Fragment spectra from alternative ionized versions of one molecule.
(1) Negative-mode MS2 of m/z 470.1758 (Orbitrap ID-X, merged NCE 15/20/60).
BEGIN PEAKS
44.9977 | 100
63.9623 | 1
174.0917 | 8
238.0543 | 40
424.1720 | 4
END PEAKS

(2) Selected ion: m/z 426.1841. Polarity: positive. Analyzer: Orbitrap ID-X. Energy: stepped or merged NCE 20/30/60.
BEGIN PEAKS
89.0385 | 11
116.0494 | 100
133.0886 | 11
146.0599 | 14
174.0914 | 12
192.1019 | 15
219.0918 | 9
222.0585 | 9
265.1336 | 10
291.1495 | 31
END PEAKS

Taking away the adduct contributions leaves 425.1776 from 470.1758 as [M+HCOO]-; 425.1768 from 426.1841 as [M+H]+.
{"formula": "C23H27N3O3S", "fragments": "from the [M+H]+ precursor, 174.0914 C11H12NO+; 146.0599 C9H8NO+; 133.0886 C9H11N+; 116.0494 C8H6N+; 89.0385 C7H5+", "smiles": "CC(=O)N1CCCc2ccc(S(=O)(=O)N(Cc3ccc(C#N)cc3)CC(C)C)cc21"}
